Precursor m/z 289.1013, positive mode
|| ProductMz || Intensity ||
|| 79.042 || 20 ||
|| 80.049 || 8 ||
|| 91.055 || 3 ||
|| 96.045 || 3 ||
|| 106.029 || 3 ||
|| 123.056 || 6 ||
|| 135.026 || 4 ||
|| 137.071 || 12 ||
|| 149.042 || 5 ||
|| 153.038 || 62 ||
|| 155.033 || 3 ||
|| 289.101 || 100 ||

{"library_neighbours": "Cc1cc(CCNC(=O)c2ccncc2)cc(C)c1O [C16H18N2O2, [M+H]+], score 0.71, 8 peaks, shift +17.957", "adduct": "[M+H]+", "neutral_mass": "288.0932", "candidate_formulas": "C11H19ClF2O4 (+0.1 ppm), C15H16N2O2S (+2.7 ppm), C14H21ClO2S (-3.7 ppm), C12H20N2O2S2 (-9.0 ppm); 43 CHNOPSFCl formulas within 10 ppm", "formula": "C15H16N2O2S", "precursor_ion": "C15H17N2O2S+", "smiles": "c1csc2c1C(C)(CNC(=O)c1ccncc1)OCC2", "instrument": "Bruker timsTOF Pro 2", "collision_energy": "stepped 20/40/60 eV", "ccs": "170.1"}
